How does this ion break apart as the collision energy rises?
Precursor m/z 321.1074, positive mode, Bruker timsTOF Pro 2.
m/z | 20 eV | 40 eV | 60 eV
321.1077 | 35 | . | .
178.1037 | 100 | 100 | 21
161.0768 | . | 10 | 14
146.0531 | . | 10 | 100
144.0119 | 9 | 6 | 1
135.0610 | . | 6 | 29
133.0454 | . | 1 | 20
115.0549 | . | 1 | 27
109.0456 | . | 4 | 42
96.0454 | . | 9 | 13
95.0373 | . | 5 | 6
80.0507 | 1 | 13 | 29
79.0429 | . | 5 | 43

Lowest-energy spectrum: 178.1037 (C11H13FN+) on top. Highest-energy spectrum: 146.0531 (C10H7F+) on top.
{"adduct": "[M+H]+", "fragments": "178.1037 C11H13FN+; 161.0768 C11H10F+; 146.0531 C10H7F+; 135.0610 C9H8F+; 133.0454 C9H6F+; 109.0456 C7H6F+", "formula": "C16H17FN2O2S", "smiles": "CC1CC(c2ccc(F)cc2)CN1S(=O)(=O)c1cccnc1"}
